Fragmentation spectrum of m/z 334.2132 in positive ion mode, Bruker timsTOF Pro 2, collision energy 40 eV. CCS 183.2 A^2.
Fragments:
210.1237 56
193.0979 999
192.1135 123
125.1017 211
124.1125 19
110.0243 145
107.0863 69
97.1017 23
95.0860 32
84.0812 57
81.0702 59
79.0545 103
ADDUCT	[M+H]+
FORMULA	C18H27N3O3
SMILES	C1COC2CCCC(NC(=O)c3c(C)nc(C(C)(C)C)[nH]c3=O)C12
